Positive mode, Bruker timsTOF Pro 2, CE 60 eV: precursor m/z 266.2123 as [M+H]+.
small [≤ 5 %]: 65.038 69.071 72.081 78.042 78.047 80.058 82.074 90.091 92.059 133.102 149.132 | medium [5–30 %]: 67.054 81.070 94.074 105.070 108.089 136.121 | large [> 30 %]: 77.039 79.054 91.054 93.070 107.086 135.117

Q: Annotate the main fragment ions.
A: 135.117 C10H15+, 107.086 C8H11+, 93.070 C7H9+, 90.091 C4H12NO+, 81.070 C6H9+, 79.054 C6H7+, 72.081 C4H10N+
Q: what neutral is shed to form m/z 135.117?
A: C6H13NO2
Q: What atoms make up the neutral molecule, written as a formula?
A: C16H27NO2
Q: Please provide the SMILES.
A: CCN(CCO)C(=O)CC12CC3CC(CC(C3)C1)C2
